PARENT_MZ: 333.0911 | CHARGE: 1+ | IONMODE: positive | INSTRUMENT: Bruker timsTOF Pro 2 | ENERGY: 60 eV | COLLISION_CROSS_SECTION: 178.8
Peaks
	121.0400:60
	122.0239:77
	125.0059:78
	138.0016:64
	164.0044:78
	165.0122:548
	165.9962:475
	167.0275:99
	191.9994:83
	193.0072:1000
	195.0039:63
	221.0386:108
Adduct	[M+H]+
Precursor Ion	C16H17N2O4S+
Fragments	221.0386 C10H9N2O2S+; 193.0072 C8H5N2O2S+; 191.9994 C8H4N2O2S+; 167.0275 C7H7N2OS+; 165.0122 C7H5N2OS+; 164.0044 C7H4N2OS+; 122.0239 C6H4NO2+
Formula	C16H16N2O4S
Smiles	CCOc1ccc2nc(NC(=O)C3(C(=O)O)CC=CC3)sc2c1
